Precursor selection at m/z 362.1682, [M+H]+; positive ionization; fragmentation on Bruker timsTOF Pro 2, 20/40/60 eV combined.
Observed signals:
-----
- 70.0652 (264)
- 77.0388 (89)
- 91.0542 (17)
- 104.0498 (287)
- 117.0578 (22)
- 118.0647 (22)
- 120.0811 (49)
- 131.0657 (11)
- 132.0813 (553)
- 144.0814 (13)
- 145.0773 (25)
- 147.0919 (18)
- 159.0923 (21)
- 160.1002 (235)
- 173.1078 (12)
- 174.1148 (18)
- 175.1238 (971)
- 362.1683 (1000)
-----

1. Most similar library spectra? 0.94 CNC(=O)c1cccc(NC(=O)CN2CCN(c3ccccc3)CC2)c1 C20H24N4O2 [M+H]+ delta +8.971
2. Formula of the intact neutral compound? C19H21F2N3O2
3. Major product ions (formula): 132.0813 C9H10N+, 120.0811 C8H10N+, 104.0498 C7H6N+, 77.0388 C6H5+, 70.0652 C4H8N+
4. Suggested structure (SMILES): O=C(CN1CCN(c2ccccc2)CC1)Nc1ccccc1OC(F)F
